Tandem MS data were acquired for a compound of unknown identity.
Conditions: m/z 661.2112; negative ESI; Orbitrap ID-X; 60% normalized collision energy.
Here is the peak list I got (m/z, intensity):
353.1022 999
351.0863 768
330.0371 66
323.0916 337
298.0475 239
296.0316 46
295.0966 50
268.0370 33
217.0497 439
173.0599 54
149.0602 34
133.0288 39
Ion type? [M-H]-
Elemental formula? C32H38O15
Proper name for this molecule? Epimedoside A
Annotated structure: CC(C)=CCc1c(OC2OC(CO)C(O)C(O)C2O)cc(O)c2c(=O)c(OC3OC(C)C(O)C(O)C3O)c(-c3ccc(O)cc3)oc12
